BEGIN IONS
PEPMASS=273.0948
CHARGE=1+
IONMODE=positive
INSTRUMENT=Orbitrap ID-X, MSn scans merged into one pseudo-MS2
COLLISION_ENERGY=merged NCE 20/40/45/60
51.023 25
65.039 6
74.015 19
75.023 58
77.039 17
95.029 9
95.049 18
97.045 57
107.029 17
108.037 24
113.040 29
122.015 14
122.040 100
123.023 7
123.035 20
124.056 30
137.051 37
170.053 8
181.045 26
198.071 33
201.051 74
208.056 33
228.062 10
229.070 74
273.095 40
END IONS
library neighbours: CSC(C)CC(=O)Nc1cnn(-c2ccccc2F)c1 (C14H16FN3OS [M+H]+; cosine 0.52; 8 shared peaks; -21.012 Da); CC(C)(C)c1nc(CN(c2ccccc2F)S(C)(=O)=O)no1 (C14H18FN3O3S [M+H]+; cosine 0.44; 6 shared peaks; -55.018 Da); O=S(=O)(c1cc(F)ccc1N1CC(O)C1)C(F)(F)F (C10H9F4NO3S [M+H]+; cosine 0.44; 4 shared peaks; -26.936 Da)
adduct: [M+H]+
candidate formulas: C14H10F2N4 (+0.6 ppm), C7H18FN4O2PS (+1.1 ppm), C13H17FO3S (-2.6 ppm); 16 CHNOPSFCl formulas within 5 ppm
formula: C14H10F2N4
precursor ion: C14H11F2N4+
smiles: Nc1c(-c2ccc(F)cc2)nnn1-c1ccccc1F
name: 1-(2-fluorophenyl)-4-(4-fluorophenyl)-1H-1,2,3-triazol-5-amine
